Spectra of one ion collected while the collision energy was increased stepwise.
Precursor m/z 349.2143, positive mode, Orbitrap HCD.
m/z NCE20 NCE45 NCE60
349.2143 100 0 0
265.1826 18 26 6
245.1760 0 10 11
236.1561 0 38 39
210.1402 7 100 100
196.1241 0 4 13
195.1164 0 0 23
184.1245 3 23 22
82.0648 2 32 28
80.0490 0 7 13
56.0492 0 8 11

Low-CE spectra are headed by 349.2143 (C17H26FN6O+); high-CE spectra are headed by 210.1402 (C11H17FN3+).
adduct: [M+H]+
fragments: 265.1826 C14H22FN4+, 245.1760 C14H21N4+, 236.1561 C13H19FN3+, 210.1402 C11H17FN3+, 196.1241 C10H15FN3+, 184.1245 C9H15FN3+, 82.0648 C5H8N+, 80.0490 C5H6N+
formula: C17H25FN6O
smiles: Cc1nc(CN2CCN(c3nc(C(C)(C)C)nc(C)c3F)CC2)no1
name: 2-tert-butyl-5-fluoro-4-methyl-6-{4-[(5-methyl-1,2,4-oxadiazol-3-yl)methyl]piperazin-1-yl}pyrimidine
